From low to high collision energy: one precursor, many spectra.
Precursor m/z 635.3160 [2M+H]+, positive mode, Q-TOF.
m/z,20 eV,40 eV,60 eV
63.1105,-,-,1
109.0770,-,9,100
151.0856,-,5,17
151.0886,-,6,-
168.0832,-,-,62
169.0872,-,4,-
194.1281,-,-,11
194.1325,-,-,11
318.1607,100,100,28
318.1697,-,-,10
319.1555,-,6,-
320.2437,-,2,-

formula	C17H20FN3O2
smiles	c1(C)[nH]nc(C)c1CCC(=O)N1CCOc2ccc(F)cc2C1
